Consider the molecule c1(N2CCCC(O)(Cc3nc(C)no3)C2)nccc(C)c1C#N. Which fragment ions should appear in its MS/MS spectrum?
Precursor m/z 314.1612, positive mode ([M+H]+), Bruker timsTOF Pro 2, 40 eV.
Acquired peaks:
DOMINANT, over 30%:
212.1188 [C13H14N3+]
INTERMEDIATE, 5 to 30%:
134.0719 [C7H8N3+]; 146.0720 [C8H8N3+]; 197.0951; 199.0996 [C11H11N4+]; 210.1033 [C13H12N3+]; 227.1298 [C13H15N4+]
MINOR, up to 5%:
94.0662 [C6H8N+]; 117.0457 [C7H5N2+]; 172.0878 [C10H10N3+]; 184.0885 [C11H10N3+]; 186.1030 [C11H12N3+]; 196.0899; 216.1140 [C12H14N3O+]
